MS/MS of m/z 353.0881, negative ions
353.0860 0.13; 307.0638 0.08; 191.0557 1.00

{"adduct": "[M-H]-", "neutral_mass": "354.0951", "formula": "C16H18O9", "fragments": "191.0557 C7H11O6-", "np_class": "Shikimates and Phenylpropanoids; Phenylpropanoids (C6-C3); Cinnamic acids and derivatives", "smiles": "O=C(C=Cc1ccc(O)c(O)c1)OC1CC(O)(C(=O)O)CC(O)C1O", "reported_from": "Malus pumila, Malus domestica, among others", "instrument": "Orbitrap ID-X", "collision_energy": "NCE 15"}
